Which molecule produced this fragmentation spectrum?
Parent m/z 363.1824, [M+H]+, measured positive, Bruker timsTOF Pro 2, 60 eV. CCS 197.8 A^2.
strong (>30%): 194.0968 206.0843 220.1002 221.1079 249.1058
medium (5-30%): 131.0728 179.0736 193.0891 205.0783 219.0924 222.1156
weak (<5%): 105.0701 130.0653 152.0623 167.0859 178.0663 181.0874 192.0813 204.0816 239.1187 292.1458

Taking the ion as [M+H]+, the neutral mass is 363.1824 - 1.0073 = 362.1751 Da.
We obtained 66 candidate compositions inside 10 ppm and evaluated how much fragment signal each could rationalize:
C9H25F2N8O3P -1.1 ppm, 69%
C12H24FN8O2P +2.0 ppm, 59%
C21H22N4O2 +2.3 ppm, 74%
Scoring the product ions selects C21H22N4O2 (mass error +2.3 ppm, RDBE 13).
Sub-formulas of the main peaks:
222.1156 C15H14N2+, loss of C6H9N2O2
221.1079 C15H13N2+, loss of C6H10N2O2
220.1002 C15H12N2+, loss of C6H11N2O2
219.0924 C15H11N2+, loss of C6H12N2O2
206.0843 C14H10N2+, loss of C7H13N2O2
205.0783 C14H9N2+, loss of C7H14N2O2
192.0813 C14H10N+, loss of C7H13N3O2
Substructures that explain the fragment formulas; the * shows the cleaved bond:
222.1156 *c1ccc2c(c1)ncn2-c1cc(C)ccc1C
221.1079 *c1ccc2c(c1)ncn2-c1cc(C)ccc1C
220.1002 *c1ccc2c(c1)ncn2-c1cc(C)ccc1C
219.0924 *c1ccc2c(c1)ncn2-c1cc(C)ccc1C
Spectrum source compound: Cc1ccc(C)c(-n2cnc3cc(C(=O)N4CCNC(=O)C4C)ccc32)c1, C21H22N4O2.
